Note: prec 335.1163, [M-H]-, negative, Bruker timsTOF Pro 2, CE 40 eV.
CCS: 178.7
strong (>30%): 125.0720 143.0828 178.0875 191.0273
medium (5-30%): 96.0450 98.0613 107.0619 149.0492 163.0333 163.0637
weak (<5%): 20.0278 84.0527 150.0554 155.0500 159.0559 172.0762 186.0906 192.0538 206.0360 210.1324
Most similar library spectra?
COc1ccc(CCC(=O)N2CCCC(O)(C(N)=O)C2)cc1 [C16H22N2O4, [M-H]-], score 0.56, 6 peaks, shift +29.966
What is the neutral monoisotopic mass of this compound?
336.1241
Formula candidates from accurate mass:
C14H25Cl2F3O (+0.4 ppm), C17H21ClN2O3 (-1.5 ppm), C12H21ClF4N2O2 (+2.4 ppm), C14H21FO8 (+4.6 ppm), C8H22F2N6O2S2 (+6.6 ppm); 65 CHNOPSFCl formulas within 10 ppm
Which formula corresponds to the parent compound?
C17H21ClN2O3
Product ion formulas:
178.0875 C10H12NO2-, 143.0828 C6H11N2O2-, 125.0720 C6H9N2O-
Suggested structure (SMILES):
NC(=O)C1(O)CCCN(C(=O)C2(Cc3ccccc3Cl)CC2)C1
Name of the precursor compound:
1-{1-[(2-chlorophenyl)methyl]cyclopropanecarbonyl}-3-hydroxypiperidine-3-carboxamide
